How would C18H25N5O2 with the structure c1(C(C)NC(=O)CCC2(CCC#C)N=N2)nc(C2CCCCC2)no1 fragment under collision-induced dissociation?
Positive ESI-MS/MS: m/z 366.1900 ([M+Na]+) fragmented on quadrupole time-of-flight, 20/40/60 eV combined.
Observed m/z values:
strong (>30%): 256.1061 [C12H15N3NaO2+] 338.1840 [C18H25N3NaO2+]
medium (5-30%): 136.0505 [C6H6N3O+] 185.0695 [C9H10N2NaO+] 214.0851 366.1939
weak (<5%): 186.0886 [C10H13NNaO+]
